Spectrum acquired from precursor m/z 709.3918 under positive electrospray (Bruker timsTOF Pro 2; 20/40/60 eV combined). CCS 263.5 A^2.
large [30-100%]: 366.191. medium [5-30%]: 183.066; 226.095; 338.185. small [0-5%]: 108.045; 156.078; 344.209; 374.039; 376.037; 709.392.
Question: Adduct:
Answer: [2M+Na]+
Question: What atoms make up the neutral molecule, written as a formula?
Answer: C18H25N5O2
Question: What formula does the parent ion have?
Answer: C36H50N10NaO4+
Question: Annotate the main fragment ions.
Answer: 366.191 C18H25N5NaO2+
Question: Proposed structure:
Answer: CN(Cc1nnn(CC(O)CC2CCCC2)n1)C(=O)c1ccccc1
